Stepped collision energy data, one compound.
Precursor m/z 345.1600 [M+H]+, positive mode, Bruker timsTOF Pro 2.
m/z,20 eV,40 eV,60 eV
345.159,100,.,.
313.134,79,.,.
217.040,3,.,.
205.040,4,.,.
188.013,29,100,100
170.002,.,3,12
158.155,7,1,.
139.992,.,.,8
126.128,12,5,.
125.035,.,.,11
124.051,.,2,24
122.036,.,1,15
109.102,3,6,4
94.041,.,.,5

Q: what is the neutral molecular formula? C14H24N4O4S. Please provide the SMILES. c1(C(=O)NCC2(COC)CCCCC2)cnn(C)c1S(N)(=O)=O.
